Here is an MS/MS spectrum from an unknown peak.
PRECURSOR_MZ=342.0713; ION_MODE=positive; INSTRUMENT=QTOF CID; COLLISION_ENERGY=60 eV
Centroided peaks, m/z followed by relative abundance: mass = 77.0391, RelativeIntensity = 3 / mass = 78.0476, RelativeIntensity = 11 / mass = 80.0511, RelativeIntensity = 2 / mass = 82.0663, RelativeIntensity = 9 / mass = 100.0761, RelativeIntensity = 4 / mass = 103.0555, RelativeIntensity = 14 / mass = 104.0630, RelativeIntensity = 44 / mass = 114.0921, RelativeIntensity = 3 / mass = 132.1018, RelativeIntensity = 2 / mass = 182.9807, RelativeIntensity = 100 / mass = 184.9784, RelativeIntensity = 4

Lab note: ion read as [M+H]+, so M = 342.0713 - 1.0073 = 341.0640 Da.
The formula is C15H20BrNO3 (+4.0 ppm, RDBE 6).
Subformula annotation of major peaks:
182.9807 C8H8Br+, loss of C7H13NO3
104.0630 C8H8+, loss of C7H13BrNO3
103.0555 C8H7+, loss of C7H14BrNO3
82.0663 C5H8N+, loss of C10H13BrO3
78.0476 C6H6+, loss of C9H15BrNO3
Parts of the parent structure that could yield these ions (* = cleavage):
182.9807 *Cc1ccc(Br)cc1C
104.0630 *Cc1ccc(*)cc1C
103.0555 *Cc1ccc(*)cc1C
The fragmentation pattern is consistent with COC1CC(CO)N(C(=O)Cc2ccc(Br)cc2C)C1, formula C15H20BrNO3.
